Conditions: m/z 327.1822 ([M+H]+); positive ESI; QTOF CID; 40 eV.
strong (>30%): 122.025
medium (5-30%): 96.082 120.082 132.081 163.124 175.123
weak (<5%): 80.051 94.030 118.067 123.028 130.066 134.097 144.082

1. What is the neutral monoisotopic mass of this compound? 326.1743
2. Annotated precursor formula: C18H23N4O2+
3. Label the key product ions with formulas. 163.124 C10H15N2+; 122.025 C6H4NO2+; 96.082 C6H10N+
4. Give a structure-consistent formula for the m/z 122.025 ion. C6H4NO2+
5. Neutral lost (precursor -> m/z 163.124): C8H8N2O2
6. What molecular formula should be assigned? C18H22N4O2
7. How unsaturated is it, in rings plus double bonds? 10
8. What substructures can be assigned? amide; tertiary amine; pyridine; pyrrolidine
9. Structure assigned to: 6-hydroxy-N-methyl-N-{[(2R,3S)-1-methyl-2-(pyridin-3-yl)pyrrolidin-3-yl]methyl}pyridine-3-carboxamide
10. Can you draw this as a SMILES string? CN(CC1CCN(C)C1c1cccnc1)C(=O)c1ccc(O)nc1
